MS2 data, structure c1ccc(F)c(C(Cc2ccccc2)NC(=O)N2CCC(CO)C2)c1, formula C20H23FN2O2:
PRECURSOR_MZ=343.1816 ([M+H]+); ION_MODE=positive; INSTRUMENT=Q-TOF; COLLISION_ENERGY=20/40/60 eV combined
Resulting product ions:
Moderate, 5-30%: m/z 184.069
Intense, above 30% of base peak: m/z 343.183, 199.092, 179.086, 178.078, 145.098, 121.045, 102.092
Collision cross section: 180.5
